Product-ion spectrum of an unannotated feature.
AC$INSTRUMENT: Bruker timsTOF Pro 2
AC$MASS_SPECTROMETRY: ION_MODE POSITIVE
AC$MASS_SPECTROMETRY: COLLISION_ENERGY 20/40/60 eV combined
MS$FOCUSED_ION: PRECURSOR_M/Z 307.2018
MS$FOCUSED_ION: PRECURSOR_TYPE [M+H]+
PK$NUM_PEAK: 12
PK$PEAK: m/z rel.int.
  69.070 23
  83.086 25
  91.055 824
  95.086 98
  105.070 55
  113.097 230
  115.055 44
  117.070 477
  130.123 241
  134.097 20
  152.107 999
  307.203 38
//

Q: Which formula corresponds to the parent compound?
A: C17H26N2O3
Q: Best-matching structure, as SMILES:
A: CC(NC(=O)NC(CO)Cc1ccccc1)C1CCOCC1
